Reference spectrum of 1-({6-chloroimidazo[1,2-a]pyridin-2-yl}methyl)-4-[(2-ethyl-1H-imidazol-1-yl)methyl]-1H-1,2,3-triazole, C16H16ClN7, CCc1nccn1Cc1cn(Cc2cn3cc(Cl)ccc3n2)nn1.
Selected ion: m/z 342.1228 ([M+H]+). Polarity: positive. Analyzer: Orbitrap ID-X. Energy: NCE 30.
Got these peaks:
- s [above 30% of base peak]: 218.0481 / 165.0214 [C8H6ClN2+]
- m [5-30%]: 191.0371 / 97.0760 [C5H9N2+]
